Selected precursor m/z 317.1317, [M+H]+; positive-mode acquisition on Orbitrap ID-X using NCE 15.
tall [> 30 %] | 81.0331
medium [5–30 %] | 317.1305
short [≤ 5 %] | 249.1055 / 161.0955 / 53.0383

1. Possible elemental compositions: C17H20N2O2S (-0.4 ppm), C11H19F3N2O5 (-0.6 ppm), C16H22ClFO3 (+0.9 ppm), C9H24N4O4S2 (+1.7 ppm), C17H17F5 (-2.0 ppm); 25 CHNOPSFCl formulas within 5 ppm
2. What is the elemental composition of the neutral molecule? C17H20N2O2S
3. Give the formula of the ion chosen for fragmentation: C17H21N2O2S+
4. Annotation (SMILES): CC(C)(C)c1ccc(C(=O)NC(=S)NCc2ccco2)cc1
